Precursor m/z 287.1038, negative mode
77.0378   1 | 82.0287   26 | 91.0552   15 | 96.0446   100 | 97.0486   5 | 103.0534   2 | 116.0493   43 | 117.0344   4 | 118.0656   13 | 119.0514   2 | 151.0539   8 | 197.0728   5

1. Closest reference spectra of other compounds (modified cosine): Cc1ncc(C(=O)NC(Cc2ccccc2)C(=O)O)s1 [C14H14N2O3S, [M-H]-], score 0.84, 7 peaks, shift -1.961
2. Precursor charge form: [M-H]-
3. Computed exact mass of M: 288.1110
4. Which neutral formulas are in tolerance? C15H16N2O4 (+0.2 ppm), C10H19F3N2O2S (-3.0 ppm), C11H20F3O3P (+3.0 ppm), C11H12N8O2 (+9.6 ppm); 37 CHNOPSFCl formulas within 10 ppm
5. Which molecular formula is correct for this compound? C15H16N2O4
6. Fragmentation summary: 197.0728 C12H9N2O-, 118.0656 C8H8N-, 116.0493 C8H6N-, 96.0446 C5H6NO-, 91.0552 C7H7-, 82.0287 C4H4NO-
7. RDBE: 9
8. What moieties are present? carboxylic acid; amide; benzene ring
9. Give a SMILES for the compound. Cc1nc(C)c(C(=O)NC(Cc2ccccc2)C(=O)O)o1
10. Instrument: Bruker timsTOF Pro 2
11. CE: 60 eV
12. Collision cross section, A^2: 170.4
